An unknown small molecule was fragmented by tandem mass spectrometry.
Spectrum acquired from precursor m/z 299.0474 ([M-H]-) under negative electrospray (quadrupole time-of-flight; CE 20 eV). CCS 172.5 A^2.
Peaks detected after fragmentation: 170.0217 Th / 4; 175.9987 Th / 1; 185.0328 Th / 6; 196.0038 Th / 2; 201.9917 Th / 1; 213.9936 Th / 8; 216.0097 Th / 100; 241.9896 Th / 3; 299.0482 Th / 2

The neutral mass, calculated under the [M-H]- assumption, is 299.0474 + 1.0073 = 300.0547 Da.
Formula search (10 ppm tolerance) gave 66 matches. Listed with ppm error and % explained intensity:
C13H11F3N2OS +0.9 ppm, 100%
C9H10FN6O3P +3.6 ppm, 100%
C10H9F5N2O3 +4.5 ppm, 100%
C10H18ClFN2OS2 +4.6 ppm, 100%
Equal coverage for C13H11F3N2OS and C10H9F5N2O3 in the MS/MS; the formula we report is C13H11F3N2OS (+0.9 ppm, RDBE 8).
Consistent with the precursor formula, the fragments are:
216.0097 C9H5F3NS-, loss of C4H5NO
213.9936 C9H3F3NS-, loss of C4H7NO
170.0217 C8H3F3N-, loss of C5H7NOS
Substructures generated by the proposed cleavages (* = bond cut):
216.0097 *CSc1ccc(C#N)c(C(F)(F)F)c1
213.9936 *CSc1ccc(C#N)c(C(F)(F)F)c1
170.0217 *c1ccc(C#N)c(C(F)(F)F)c1
Identified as C=CCNC(=O)CSc1ccc(C#N)c(C(F)(F)F)c1 (molecular formula C13H11F3N2OS).
